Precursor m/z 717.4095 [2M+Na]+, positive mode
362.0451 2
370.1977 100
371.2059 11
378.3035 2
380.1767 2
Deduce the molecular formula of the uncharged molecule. C20H29NO4. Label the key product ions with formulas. 370.1977 C20H29NNaO4+. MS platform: Bruker timsTOF Pro 2. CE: 20/40/60 eV combined. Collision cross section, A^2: 248.6.
